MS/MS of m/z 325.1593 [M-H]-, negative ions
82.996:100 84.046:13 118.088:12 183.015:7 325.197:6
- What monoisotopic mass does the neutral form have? 326.1664
- what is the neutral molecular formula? C16H26N2O3S
- Give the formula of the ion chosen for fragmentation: C16H25N2O3S-
- Give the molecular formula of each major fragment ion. 118.088 C5H12NO2-; 84.046 C4H6NO-; 82.996 C4H3S-
- SMILES: COCC(O)CN(C)C(=O)NC(c1cccs1)C1CCCC1
- Instrument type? Bruker timsTOF Pro 2
- Collision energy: 40 eV
- CCS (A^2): 179.4
